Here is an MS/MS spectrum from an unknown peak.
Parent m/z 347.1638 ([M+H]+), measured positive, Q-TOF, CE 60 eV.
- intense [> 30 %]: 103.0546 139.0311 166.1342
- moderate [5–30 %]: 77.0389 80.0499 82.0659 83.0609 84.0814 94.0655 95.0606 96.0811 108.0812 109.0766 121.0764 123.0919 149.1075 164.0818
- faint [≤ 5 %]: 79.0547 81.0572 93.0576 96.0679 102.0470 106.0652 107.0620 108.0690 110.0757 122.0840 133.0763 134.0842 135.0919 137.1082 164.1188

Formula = C18H23ClN4O
Smiles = CC(NC(=O)N1CCC(c2cncn2C)CC1)c1ccc(Cl)cc1
